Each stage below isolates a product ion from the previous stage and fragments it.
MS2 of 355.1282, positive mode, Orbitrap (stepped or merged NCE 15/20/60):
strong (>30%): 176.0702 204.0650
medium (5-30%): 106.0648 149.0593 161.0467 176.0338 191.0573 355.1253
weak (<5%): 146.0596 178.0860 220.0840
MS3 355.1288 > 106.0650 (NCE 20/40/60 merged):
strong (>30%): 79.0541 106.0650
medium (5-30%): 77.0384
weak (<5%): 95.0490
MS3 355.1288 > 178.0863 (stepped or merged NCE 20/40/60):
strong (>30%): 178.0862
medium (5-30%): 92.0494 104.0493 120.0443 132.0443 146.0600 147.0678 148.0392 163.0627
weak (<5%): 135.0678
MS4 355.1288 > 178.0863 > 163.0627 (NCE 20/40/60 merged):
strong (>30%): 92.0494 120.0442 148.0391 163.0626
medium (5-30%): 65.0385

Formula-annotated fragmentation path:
C19H19N2O5+ -(C12H11NO5)-> C7H8N+
C19H19N2O5+ -(C9H7NO3)-> C10H12NO2+ -(CH3)-> C9H9NO2+
Adduct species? [M+H]+
Formula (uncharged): C19H18N2O5
Putative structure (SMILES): COc1ccc(OC)c2[nH]c(C(=O)NC(C(=O)O)c3ccccc3)cc12
